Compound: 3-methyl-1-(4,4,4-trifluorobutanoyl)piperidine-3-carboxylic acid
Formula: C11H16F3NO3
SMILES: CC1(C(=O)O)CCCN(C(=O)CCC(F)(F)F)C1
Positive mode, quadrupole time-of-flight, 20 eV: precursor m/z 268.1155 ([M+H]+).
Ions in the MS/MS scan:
+++, above 30% of base peak: m/z 98.0972 [C6H12N+]	222.1110 [C10H15F3NO+]
++, 5-30%: m/z 250.1053 [C11H15F3NO2+]	268.1159 [C11H17F3NO3+]
Ion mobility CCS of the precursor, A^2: 148.0
